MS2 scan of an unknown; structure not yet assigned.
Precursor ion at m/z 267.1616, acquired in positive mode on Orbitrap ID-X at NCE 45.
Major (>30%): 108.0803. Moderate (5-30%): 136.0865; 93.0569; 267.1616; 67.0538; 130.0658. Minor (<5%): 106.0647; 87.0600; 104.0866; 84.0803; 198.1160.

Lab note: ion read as [M+H]+, so M = 267.1616 - 1.0073 = 266.1543 Da.
Only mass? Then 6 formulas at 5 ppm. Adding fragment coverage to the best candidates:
C13H19FN4O +0.1 ppm, 100%
C13H27FS2 +1.9 ppm, 2%
C15H23ClN2 -2.5 ppm, 82%
C10H20F2N4O2 -4.2 ppm, 24%
C16H18N4 +4.4 ppm, 90%
Flag: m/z 87.0600 has no C16H18N4-derived formula; C13H19FN4O gives C5H8F+.
Most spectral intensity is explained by C13H19FN4O; it sits at +0.1 ppm with RDBE 6.
Which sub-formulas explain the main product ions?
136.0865 C7H10N3+, loss of C6H10FNO
130.0658 C6H9FNO+, loss of C7H11N3
108.0803 C7H10N+, loss of C6H10FN3O
106.0647 C7H8N+, loss of C6H12FN3O
67.0538 C5H7+, loss of C8H13FN4O
Q: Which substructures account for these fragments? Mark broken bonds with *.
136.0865 *C1CCc2nnn(C)c2C1
130.0658 *C(=O)N1CCCC1CF
The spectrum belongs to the C13H19FN4O compound Cn1nnc2c1CC(C(=O)N1CCCC1CF)CC2.
